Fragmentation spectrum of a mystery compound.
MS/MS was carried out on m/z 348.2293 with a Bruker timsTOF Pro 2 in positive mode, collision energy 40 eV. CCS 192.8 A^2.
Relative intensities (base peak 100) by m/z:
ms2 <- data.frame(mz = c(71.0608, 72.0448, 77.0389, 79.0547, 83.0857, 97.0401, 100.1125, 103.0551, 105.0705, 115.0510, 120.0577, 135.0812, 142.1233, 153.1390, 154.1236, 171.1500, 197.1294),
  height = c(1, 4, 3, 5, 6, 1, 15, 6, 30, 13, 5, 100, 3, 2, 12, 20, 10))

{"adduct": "[M+H]+", "formula": "C19H29N3O3", "smiles": "COc1ccccc1C(C)NC(=O)NCCC(=O)NC1CCCCC1"}
